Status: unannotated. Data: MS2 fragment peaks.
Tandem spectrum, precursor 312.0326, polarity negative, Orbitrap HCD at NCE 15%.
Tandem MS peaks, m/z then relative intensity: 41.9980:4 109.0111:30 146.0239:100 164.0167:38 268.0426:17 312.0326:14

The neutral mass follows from [M-H]- as 312.0326 + 1.0073 = 313.0399 Da.
5 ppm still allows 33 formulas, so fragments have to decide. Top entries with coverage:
C10H12N5O3PS +0.1 ppm, 91%
C11H12ClN5O2S -0.5 ppm, 91%
C16H11NO4S -3.2 ppm, 100%
Best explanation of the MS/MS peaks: C16H11NO4S (-3.2 ppm, RDBE 12).
How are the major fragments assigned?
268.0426 C15H10NO2S-, loss of carbon dioxide (CO2)
164.0167 C8H6NOS-, loss of C8H4O3
146.0239 C8H4NO2-, loss of C8H6O2S
109.0111 C6H5S-, loss of C10H5NO4
41.9980 CNO-, loss of C15H10O3S; cyanate
Parts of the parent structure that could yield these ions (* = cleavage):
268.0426 *c1ccccc1SCN1C(=O)c2ccccc2C1=O
146.0239 *N1C(=O)c2ccccc2C1=O
109.0111 *Sc1ccccc1*
Identified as O=C(O)c1ccccc1SCN1C(=O)c2ccccc2C1=O (molecular formula C16H11NO4S).
